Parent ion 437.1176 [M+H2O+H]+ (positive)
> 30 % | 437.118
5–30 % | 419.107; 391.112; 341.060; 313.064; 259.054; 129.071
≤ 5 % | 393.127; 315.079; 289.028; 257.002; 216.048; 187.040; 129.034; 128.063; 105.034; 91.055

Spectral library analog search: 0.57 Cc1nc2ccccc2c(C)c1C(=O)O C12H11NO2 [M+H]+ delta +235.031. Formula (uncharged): C23H18N2O4S. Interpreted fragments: 419.107 C23H19N2O4S+; 391.112 C22H19N2O3S+; 341.060 C17H13N2O4S+; 315.079 C16H15N2O3S+; 313.064 C16H13N2O3S+. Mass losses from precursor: H2O (water) to 419.107, CH2O2 (formic acid (or H2O + CO)) to 391.112. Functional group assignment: ester, methoxy, benzene ring, thiazole, pyrimidine. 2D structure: COC(=O)c1ccc(C=c2sc3nc(=O)c(Cc4ccccc4)c(C)n3c2=O)cc1. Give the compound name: methyl 4-({6-benzyl-5-methyl-3,7-dioxo-2H,3H,7H-[1,3]thiazolo[3,2-a]pyrimidin-2-ylidene}methyl)benzoate. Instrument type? Bruker timsTOF Pro 2. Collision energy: 20/40/60 eV combined. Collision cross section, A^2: 206.1.
